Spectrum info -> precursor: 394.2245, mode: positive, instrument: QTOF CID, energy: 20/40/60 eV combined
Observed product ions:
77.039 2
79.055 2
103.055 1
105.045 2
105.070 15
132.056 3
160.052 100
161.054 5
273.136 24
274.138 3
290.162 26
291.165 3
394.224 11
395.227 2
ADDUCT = [M+H]+
FRAGMENTS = 290.162 C14H20N5O2+; 273.136 C14H17N4O2+; 160.052 C8H6N3O+; 105.070 C8H9+
FORMULA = C22H27N5O2
GROUPS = amide; secondary amine; benzene ring; pyrazole; pyrimidine
SMILES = Cc1ccn2ncc(C(=O)NCC3(NC(C)c4ccccc4)CCOCC3)c2n1
